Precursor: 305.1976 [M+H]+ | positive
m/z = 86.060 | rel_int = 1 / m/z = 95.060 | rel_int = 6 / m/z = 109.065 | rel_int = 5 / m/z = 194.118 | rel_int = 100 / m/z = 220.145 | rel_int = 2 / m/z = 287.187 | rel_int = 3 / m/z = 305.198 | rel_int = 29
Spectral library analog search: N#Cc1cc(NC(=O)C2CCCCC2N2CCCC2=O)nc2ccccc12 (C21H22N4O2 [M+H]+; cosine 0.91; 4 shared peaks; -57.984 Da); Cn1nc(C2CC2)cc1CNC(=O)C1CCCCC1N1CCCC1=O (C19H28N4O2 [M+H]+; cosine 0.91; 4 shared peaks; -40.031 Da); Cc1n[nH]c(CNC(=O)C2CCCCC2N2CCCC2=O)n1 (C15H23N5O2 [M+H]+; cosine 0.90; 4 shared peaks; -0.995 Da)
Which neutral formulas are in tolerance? C9H24N10S (-0.9 ppm), C16H24N4O2 (+1.3 ppm), C11H25ClN8 (+4.1 ppm); 7 CHNOPSFCl formulas within 5 ppm
Provide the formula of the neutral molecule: C16H24N4O2
Canonical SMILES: Cn1cnc(CNC(=O)C2CCCCC2N2CCCC2=O)c1
Compound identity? rac-(1R,2S)-N-[(1-methyl-1H-imidazol-4-yl)methyl]-2-(2-oxopyrrolidin-1-yl)cyclohexane-1-carboxamide
Instrument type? Orbitrap ID-X
Collision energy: NCE 20%
